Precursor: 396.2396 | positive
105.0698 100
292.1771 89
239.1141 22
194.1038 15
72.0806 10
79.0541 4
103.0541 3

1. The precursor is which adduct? [M+H]+
2. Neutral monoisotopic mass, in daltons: 395.2321
3. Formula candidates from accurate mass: C22H29N5O2 (+0.5 ppm), C14H30F5N5O2 (+0.9 ppm), C19H38FNO2S2 (-1.2 ppm), C19H30FN5O3 (-2.4 ppm), C21H34ClN3O2 (-4.1 ppm); 19 CHNOPSFCl formulas within 5 ppm
4. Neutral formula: C22H29N5O2
5. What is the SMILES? c1cccc(CCn2c(C(=O)N3CCCC3)nnc2N2CCC3(CCOC3)C2)c1
6. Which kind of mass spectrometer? Orbitrap ID-X
7. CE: NCE 45
